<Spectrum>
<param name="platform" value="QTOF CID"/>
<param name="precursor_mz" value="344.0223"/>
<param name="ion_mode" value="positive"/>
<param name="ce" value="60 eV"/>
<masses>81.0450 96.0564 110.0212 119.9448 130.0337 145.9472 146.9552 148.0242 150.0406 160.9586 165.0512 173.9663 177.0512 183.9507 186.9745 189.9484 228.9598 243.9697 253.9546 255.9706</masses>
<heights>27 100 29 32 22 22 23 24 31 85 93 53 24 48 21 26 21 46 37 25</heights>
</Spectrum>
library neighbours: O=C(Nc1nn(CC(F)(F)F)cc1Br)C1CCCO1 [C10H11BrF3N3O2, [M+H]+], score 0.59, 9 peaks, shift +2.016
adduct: [M+H]+
formula: C10H13BrF3N3O2
fragments: 243.9697 C5H6BrF3N3+; 183.9507 C5H3BrN3+; 173.9663 C4H5BrN3+
smiles: CC(C)OCC(=O)Nc1nn(CC(F)(F)F)cc1Br
name: N-[4-bromo-1-(2,2,2-trifluoroethyl)-1H-pyrazol-3-yl]-2-(propan-2-yloxy)acetamide
